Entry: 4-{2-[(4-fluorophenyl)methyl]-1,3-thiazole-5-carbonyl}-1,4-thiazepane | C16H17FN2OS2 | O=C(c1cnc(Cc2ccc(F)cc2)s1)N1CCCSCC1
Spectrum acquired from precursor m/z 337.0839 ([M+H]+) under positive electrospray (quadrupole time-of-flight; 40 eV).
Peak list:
87.027 = 4 <C4H7S+> | 98.007 = 51 | 101.043 = 11 <C5H9S+> | 109.046 = 17 <C7H6F+> | 112.022 = 5 <C5H6NS+> | 114.038 = 4 | 115.046 = 42 <C5H9NS+> | 116.017 = 4 <C4H6NOS+> | 116.054 = 28 <C5H10NS+> | 126.001 = 4 <C5H4NOS+> | 128.054 = 6 | 142.033 = 7 <C6H8NOS+> | 168.049 = 8 | 192.029 = 17 <C10H7FNS+> | 194.044 = 5 <C10H9FNS+> | 200.021 = 4 | 213.052 = 8 | 220.023 = 10 <C11H7FNOS+> | 241.047 = 8 <C10H13N2OS2+> | 337.085 = 100 <C16H18FN2OS2+>
